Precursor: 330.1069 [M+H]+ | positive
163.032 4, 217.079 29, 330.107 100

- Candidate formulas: C17H16FN3OS (-0.6 ppm), C9H20N3O8P (+2.5 ppm), C12H11N9O3 (+3.5 ppm), C12H11F4N7 (-4.8 ppm); 32 CHNOPSFCl formulas within 5 ppm
- What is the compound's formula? C17H16FN3OS
- Main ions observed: 217.079 C12H13N2S+, 163.032 C8H7N2S+
- Key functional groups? benzene ring, pyridine, pyrrolidine, thiazole, aryl fluoride
- Proposed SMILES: s1c(N2CCC(COc3ccc(F)cn3)C2)nc2ccccc12
- Which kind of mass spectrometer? Orbitrap ID-X
- Energy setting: NCE 20
